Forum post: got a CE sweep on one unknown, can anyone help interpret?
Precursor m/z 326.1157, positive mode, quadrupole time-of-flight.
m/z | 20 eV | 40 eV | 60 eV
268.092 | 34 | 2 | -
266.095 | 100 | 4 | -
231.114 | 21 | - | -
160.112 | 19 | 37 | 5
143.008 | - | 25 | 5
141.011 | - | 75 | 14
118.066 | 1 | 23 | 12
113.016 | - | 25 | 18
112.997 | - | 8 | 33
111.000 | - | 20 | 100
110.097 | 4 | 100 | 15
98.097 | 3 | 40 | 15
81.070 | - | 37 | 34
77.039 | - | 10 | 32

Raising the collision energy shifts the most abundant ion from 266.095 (C14H17ClNO2+) to 111.000 (C6H4Cl+).
Adduct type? [M+H]+. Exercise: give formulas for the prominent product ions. 266.095 C14H17ClNO2+, 141.011 C7H6ClO+, 118.066 C8H8N+, 113.016 C6H6Cl+, 111.000 C6H4Cl+, 110.097 C7H12N+, 98.097 C6H12N+, 81.070 C6H9+. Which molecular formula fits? C16H20ClNO4. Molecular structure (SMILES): COC(=O)C1(NC(=O)COc2ccc(Cl)cc2)CCCCC1.
